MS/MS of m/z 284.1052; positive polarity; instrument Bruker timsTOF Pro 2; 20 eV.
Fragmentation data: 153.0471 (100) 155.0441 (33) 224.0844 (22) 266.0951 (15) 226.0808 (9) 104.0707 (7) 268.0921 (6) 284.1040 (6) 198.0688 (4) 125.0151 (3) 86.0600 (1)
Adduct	[M+H]+
Neutral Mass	283.0975
Precursor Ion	C14H19ClNO3+
Fragments	266.0951 C14H17ClNO2+; 224.0844 C12H15ClNO+; 198.0688 C10H13ClNO+; 153.0471 C9H10Cl+; 104.0707 C4H10NO2+
Neutral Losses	H2O (water) to 266.0951, C2H4O2 (acetic acid) to 224.0844
Diagnostic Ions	125.0151 = chlorobenzyl
Formula	C14H18ClNO3
Rdbe	6
Groups	carboxylic acid, amide, benzene ring, aryl chloride
Smiles	CC(CC(=O)O)NC(=O)C(C)(C)c1cccc(Cl)c1
